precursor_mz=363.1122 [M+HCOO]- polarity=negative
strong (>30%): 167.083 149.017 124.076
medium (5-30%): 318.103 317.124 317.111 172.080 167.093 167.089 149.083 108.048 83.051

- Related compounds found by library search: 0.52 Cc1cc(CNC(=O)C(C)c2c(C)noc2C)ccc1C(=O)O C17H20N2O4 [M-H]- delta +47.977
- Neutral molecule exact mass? 318.1135
- MolecularFormula: C17H19ClN2O2
- Groups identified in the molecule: amide, benzene ring, aryl chloride
- Structure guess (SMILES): Cc1noc(C)c1CCC(=O)NC1CCc2c(Cl)cccc21
- Which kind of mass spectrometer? Bruker timsTOF Pro 2
- Collision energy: 40 eV
- Collision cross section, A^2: 185.0
